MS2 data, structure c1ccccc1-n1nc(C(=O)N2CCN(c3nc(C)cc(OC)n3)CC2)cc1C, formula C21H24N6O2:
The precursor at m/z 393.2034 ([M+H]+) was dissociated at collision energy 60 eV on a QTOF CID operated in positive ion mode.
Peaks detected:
89.0398:46 116.0506:112 130.0663:99 142.0534:418 156.0692:44 157.0765:39 184.0881:113 185.0718:999
